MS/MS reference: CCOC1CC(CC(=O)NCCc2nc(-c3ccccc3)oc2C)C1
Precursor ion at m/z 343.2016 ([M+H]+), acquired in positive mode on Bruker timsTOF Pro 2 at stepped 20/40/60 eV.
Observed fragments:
strong (>30%): 343.2023 186.0919 229.0977
medium (5-30%): 105.0339 203.1183 297.1599 83.0495
CCS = 184.6
